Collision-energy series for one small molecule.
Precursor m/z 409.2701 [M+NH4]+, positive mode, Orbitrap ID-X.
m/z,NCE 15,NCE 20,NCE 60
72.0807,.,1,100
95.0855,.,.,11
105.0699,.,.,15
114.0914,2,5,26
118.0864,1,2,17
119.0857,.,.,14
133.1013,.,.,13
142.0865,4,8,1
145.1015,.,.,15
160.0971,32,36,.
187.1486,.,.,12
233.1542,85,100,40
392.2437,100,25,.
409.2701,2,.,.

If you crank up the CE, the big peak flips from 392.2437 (C22H34NO5+) to 72.0807 (C4H10N+).
What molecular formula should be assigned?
C22H33NO5
Compound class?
Organoheterocyclic compounds > Naphthofurans
Classification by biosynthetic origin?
Terpenoids > Sesquiterpenoids
Name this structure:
Purpuride
Predicted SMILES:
C(C)(=O)NC(C(=O)OC1CCC(C)(C)C2CCC3=C(COC3=O)C12C)C(C)C
Which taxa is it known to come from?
Penicillium purpurogenum
